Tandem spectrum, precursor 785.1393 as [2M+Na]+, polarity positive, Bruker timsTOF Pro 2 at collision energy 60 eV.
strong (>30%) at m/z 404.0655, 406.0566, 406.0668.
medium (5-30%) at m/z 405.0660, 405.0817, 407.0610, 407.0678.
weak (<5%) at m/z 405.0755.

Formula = C16H17Cl2N5O2
Precursor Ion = C32H34Cl4N10NaO4+
